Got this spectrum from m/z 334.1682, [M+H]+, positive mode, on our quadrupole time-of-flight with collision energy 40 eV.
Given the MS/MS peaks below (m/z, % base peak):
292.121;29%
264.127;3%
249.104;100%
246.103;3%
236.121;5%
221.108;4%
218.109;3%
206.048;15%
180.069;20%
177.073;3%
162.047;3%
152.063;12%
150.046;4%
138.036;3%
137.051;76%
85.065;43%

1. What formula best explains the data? C16H20FN5O2
2. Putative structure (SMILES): CC1CCOC1C(=O)Nc1ccc(-c2nnnn2C(C)C)c(F)c1
3. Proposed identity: N-{3-fluoro-4-[1-(propan-2-yl)-1H-1,2,3,4-tetrazol-5-yl]phenyl}-3-methyloxolane-2-carboxamide
